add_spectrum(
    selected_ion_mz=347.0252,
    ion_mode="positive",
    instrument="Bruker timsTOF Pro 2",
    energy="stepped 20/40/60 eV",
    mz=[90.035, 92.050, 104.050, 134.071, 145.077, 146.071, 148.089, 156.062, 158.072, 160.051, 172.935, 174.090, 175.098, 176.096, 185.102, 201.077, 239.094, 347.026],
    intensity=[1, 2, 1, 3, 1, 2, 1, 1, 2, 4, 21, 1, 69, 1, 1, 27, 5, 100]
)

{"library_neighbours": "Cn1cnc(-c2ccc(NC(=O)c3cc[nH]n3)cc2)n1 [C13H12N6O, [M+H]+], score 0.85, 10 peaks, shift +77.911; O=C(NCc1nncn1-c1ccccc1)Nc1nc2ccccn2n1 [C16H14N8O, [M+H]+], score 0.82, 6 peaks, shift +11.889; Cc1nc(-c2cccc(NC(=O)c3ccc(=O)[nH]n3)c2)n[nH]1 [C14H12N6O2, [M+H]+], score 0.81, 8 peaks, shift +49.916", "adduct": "[M+H]+", "formula": "C13H11BrN6O", "smiles": "c1ccc(-c2nncn2C)cc1NC(=O)c1[nH]ncc1Br"}
